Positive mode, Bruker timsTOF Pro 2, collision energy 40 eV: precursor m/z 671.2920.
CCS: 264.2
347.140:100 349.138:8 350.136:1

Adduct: [2M+Na]+
Formula: C16H24N2O3S
Rdbe: 6
